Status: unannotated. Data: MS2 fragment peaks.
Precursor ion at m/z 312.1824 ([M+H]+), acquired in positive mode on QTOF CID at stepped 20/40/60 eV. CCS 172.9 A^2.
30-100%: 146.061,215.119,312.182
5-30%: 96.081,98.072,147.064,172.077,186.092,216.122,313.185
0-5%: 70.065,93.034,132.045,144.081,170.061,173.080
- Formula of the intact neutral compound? C17H21N5O
- Substructures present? tertiary amine; benzene ring; piperidine
- What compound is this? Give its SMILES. Cc1nnc(CN2CCCC(c3nc4ccccc4o3)C2)n1C
